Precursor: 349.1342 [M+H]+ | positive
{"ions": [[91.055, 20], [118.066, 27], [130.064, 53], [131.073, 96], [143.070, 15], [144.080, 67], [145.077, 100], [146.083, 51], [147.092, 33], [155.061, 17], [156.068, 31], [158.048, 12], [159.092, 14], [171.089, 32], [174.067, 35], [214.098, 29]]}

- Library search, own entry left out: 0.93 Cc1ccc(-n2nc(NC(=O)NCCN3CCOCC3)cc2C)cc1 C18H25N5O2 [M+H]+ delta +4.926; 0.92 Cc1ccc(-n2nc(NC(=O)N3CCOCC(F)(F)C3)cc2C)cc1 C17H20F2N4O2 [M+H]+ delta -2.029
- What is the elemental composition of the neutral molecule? C16H20N4O3S
- Which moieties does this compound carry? sulfone; urea; benzene ring; pyrazole
- Annotation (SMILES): Cc1ccc(-n2nc(NC(=O)N3CCS(=O)(=O)CC3)cc2C)cc1
- MS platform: Bruker timsTOF Pro 2
- Energy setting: 60 eV
- Collision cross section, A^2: 190.5
